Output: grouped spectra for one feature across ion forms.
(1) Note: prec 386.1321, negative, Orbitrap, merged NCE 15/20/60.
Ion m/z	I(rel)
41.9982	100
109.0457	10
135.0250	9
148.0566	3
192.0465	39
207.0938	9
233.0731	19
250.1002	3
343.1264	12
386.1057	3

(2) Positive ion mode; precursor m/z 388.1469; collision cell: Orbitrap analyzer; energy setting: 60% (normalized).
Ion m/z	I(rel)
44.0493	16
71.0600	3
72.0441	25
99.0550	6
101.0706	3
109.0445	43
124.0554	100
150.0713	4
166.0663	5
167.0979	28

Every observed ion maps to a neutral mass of 387.1394 from 386.1321 as [M-H]-, 387.1396 from 388.1469 as [M+H]+.
Give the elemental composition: C20H19F2N3O3. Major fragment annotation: from the [M-H]- precursor, 343.1264 C19H17F2N2O2-; 233.0731 C12H10FN2O2-; 192.0465 C10H7FNO2-; 109.0457 C7H6F-; 41.9982 CNO-. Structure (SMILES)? O=C(Cc1cccc(F)c1)NCC(=O)N1CCNC(=O)C1c1ccccc1F.
